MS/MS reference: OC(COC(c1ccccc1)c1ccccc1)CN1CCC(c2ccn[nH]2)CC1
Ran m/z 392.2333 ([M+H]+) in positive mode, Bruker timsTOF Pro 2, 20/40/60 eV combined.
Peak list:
[152.063 <17> 165.070 <17>(C13H9+) 167.086 <100>(C13H11+) 224.140 <2>(C11H18N3O2+) 392.234 <10>(C24H30N3O2+)]
Collision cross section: 193.8
